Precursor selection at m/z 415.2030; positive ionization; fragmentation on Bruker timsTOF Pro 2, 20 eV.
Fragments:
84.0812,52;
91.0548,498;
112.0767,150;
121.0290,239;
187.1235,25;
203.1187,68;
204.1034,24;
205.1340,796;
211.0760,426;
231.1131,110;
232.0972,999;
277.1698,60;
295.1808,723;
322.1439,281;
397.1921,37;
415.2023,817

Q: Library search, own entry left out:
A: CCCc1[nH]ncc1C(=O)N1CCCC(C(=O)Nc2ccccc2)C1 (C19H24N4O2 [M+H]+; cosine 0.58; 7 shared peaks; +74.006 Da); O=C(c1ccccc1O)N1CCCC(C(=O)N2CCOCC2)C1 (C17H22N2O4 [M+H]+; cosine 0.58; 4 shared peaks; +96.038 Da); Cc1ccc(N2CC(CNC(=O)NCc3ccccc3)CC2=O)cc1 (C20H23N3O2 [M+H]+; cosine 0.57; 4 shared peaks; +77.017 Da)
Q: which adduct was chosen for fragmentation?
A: [M+H]+
Q: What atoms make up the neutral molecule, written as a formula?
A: C26H26N2O3
Q: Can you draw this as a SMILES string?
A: O=C(Nc1ccccc1)C1CCN(C(=O)c2ccccc2OCc2ccccc2)CC1
